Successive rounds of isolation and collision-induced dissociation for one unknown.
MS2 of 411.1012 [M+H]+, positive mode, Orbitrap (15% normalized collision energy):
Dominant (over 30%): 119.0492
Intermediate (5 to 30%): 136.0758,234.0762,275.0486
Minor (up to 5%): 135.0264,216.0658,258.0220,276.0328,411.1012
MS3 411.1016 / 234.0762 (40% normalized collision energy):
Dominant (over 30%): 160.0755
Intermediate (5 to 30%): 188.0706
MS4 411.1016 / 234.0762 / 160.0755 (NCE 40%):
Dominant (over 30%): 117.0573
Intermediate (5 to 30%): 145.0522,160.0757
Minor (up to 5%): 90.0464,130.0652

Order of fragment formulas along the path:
C21H19N2O5S+, minus C9H7NOS gives C12H12NO4+, minus C2H2O3 gives C10H10NO+
FORMULA: C21H18N2O5S
SMILES: COc1ccc(-c2ccc(C(=O)O)o2)c(NC(=S)NC(=O)c2ccccc2C)c1
